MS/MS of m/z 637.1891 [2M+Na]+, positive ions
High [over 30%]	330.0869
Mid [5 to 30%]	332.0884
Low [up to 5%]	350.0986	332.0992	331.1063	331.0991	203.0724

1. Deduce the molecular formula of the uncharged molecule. C14H17N3O3S
2. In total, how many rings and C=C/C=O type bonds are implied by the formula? 8
3. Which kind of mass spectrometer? Bruker timsTOF Pro 2
4. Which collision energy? 20/40/60 eV combined
5. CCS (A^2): 252.4
